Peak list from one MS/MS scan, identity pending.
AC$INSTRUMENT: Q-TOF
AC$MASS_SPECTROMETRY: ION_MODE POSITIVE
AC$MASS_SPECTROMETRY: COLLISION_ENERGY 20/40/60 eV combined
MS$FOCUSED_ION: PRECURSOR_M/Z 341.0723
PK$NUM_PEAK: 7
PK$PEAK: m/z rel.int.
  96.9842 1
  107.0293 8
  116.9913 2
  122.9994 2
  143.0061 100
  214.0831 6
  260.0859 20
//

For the [M+NH4]+ case the neutral comes to 341.0723 - 18.0338 = 323.0385 Da.
Accurate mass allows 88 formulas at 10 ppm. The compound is C12H15ClFNO4S (-3.0 ppm, 5 rings plus double bonds).
Fragment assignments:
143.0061 C7H5ClF+, loss of C5H14N2O4S
107.0293 C7H4F+, loss of C5H15ClN2O4S
Product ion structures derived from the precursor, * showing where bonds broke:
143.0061 *Cc1cc(Cl)ccc1F
107.0293 *Cc1cc(*)ccc1F
The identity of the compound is CC(C)C(NS(=O)(=O)Cc1cc(Cl)ccc1F)C(=O)O, formula C12H15ClFNO4S.
